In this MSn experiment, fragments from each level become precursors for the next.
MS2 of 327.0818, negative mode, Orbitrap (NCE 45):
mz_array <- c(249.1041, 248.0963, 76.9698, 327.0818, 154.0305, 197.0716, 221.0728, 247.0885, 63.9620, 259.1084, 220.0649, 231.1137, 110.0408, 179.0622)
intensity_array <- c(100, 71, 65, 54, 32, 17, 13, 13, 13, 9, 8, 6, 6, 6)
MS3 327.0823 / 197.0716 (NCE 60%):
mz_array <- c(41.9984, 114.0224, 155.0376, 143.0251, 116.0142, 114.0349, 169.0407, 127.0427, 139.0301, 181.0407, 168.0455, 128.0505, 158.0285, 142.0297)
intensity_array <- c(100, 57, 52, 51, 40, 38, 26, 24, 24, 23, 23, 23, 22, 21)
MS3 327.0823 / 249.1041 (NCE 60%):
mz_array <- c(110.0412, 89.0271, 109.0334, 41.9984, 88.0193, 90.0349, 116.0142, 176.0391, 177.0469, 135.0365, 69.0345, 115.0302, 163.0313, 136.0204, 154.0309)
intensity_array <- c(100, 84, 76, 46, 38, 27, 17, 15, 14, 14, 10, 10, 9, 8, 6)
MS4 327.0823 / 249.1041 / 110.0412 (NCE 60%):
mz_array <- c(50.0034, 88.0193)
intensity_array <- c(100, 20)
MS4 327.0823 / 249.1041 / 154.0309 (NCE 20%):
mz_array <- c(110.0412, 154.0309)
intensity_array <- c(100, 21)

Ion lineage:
C14H16FN2O4S-, minus C2H7FO3S gives C12H9N2O-
C14H16FN2O4S-, minus CH2O2S gives C13H14FN2O2-, minus C7H9NO2 gives C6H5FN-
Question: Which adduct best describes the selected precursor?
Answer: [M-H]-
Question: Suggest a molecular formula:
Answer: C14H17FN2O4S
Question: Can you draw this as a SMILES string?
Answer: CS(=O)(=O)Nc1cc(C(=O)N2CCOCC23CC3)ccc1F
Question: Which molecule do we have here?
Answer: N-(2-fluoro-5-{7-oxa-4-azaspiro[2.5]octane-4-carbonyl}phenyl)methanesulfonamide
